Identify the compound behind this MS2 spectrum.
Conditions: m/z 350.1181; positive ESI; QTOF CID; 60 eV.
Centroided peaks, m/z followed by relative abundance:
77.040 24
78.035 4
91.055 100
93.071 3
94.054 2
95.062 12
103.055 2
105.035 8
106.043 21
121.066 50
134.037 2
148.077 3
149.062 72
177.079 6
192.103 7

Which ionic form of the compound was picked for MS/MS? [M+H]+. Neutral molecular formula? C16H19N3O4S. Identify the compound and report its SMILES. COc1cc(C(=O)NCCS(=O)(=O)Nc2ccccn2)ccc1C.
